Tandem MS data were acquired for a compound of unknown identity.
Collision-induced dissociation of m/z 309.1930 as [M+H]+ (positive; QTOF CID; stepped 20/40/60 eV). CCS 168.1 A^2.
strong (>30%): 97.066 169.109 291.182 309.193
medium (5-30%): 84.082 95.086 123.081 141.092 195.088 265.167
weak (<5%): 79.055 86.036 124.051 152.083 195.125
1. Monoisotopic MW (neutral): 308.1848
2. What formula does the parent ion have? C15H25N4O3+
3. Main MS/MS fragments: 291.182 C15H23N4O2+, 265.167 C13H21N4O2+, 195.088 C8H11N4O2+, 169.109 C7H13N4O+, 97.066 C6H9O+
4. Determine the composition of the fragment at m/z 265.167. C13H21N4O2+
5. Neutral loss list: H2O (water) to 291.182
6. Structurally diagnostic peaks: 84.082 = tetrahydropyridinium (piperidine type)
7. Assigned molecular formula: C15H24N4O3
8. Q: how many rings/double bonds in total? 6
9. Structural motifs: amide; piperidine
10. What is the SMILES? CC1OC(C)C(C(=O)N2CCC(n3cn[nH]c3=O)CC2)C1C
11. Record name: 4-[1-(2,4,5-trimethyloxolane-3-carbonyl)piperidin-4-yl]-4,5-dihydro-1H-1,2,4-triazol-5-one
